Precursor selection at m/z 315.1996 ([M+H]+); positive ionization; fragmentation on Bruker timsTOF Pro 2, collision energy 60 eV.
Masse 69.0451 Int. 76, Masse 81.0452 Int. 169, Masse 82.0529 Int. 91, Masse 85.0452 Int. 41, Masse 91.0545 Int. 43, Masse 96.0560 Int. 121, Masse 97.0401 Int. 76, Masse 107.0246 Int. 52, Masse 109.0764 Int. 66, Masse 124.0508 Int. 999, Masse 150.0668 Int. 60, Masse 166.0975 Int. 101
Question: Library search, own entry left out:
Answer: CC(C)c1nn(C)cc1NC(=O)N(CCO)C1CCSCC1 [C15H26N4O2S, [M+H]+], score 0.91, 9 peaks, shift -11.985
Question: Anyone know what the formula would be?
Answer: C15H24F2N4O
Question: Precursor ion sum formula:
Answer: C15H25F2N4O+
Question: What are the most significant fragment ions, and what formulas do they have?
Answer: 124.0508 C5H6N3O+; 96.0560 C4H6N3+; 81.0452 C4H5N2+
Question: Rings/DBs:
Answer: 5
Question: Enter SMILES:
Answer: CC(C)c1nn(C)cc1NC(=O)NCCC1CCC(F)(F)C1
